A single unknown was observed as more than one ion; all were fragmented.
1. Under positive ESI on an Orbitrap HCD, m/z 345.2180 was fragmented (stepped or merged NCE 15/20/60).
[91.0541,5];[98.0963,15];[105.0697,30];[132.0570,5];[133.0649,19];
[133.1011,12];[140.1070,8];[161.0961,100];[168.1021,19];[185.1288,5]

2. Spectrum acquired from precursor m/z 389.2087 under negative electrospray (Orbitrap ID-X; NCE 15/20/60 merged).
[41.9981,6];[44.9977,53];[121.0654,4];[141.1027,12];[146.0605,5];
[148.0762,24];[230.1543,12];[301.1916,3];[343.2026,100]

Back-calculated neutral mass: 344.2107 from 345.2180 as [M+H]+, 344.2105 from 389.2087 as [M+HCOO]-.
1. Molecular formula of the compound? C20H28N2O3
2. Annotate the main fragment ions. from the [M+HCOO]- precursor, 343.2026 C20H27N2O3-, 230.1543 C15H20NO-, 148.0762 C9H10NO-, 141.1027 C7H13N2O-, 41.9981 CNO-
3. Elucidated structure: CCc1cccc2c1OCCC2NC(=O)C1(NC(C)=O)CCCCC1
